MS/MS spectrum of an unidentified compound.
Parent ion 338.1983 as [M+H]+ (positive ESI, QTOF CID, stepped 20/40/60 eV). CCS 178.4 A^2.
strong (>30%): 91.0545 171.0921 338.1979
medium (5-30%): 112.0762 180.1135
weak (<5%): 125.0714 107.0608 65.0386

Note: [M+H]+ assumed; M = 338.1983 - 1.0073 = 337.1910 Da.
My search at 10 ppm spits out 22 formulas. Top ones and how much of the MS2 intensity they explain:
C16H24FN5O2 -1.1 ppm, 100%
C19H23N5O +2.3 ppm, 100%
C17H28N3O2P -2.6 ppm, 100%
C16H27N5OS -7.7 ppm, 100%
Coverage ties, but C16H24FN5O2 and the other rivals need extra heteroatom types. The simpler C19H23N5O is right (+2.3 ppm; RDBE 11).
Annotated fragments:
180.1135 C9H14N3O+, loss of C10H10N2
171.0921 C11H11N2+, loss of C8H13N3O
112.0762 C6H10NO+, loss of C13H14N4
91.0545 C7H7+, loss of C12H17N5O; benzyl/tropylium
Fragment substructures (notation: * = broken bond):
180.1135 *CN1CCOC(Cn2cccn2)C1
171.0921 *Cc1nccn1Cc1ccccc1
112.0762 *CC1CN(C*)CCO1
91.0545 *Cc1ccccc1
We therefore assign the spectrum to c1ccc(Cn2ccnc2CN2CCOC(Cn3cccn3)C2)cc1, a compound of formula C19H23N5O.
